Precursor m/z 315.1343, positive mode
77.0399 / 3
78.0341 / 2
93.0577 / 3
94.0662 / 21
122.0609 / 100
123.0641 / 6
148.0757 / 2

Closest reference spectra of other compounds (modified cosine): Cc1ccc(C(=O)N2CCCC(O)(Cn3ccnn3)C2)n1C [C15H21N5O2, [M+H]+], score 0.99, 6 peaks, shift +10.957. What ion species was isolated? [M+H]+. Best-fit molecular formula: C17H18N2O4. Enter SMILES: Cc1ccc(C(=O)N2CCOc3ccccc3C2C(=O)O)n1C. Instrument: Bruker timsTOF Pro 2. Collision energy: 60 eV. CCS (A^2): 170.1.
